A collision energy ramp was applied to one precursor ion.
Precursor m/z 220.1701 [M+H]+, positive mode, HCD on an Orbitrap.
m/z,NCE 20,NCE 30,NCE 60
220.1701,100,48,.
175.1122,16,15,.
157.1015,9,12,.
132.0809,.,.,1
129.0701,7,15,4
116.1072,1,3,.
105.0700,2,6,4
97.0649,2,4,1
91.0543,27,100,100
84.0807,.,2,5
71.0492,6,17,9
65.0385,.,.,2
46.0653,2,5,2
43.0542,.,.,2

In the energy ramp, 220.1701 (C14H22NO+) starts as the base peak and 91.0543 (C7H7+) ends as it.
1. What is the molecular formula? C14H21NO
2. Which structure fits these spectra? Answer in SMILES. CCNC(Cc1ccccc1)C1CCCO1
3. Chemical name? Zylofuramine
